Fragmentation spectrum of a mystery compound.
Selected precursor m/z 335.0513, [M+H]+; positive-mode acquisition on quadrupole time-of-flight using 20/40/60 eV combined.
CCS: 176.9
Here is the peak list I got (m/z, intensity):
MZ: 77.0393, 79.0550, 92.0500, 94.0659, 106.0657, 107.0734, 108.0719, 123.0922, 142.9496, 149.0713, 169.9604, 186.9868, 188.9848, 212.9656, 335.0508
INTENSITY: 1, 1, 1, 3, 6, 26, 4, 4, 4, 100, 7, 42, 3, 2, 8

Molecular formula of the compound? C14H15BrN4O
Write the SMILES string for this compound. c1(C)cncc(CNC(=O)Nc2ccc(Br)c(C)n2)c1
